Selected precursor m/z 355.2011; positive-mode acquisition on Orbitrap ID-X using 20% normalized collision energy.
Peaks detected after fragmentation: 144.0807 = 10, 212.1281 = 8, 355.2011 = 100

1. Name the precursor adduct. [M+H]+
2. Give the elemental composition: C21H26N2O3
3. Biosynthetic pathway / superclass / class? Alkaloids > Tryptophan alkaloids
4. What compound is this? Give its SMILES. COC(=O)C1C(O)CCC2CN3CCc4c([nH]c5ccccc45)C3CC21
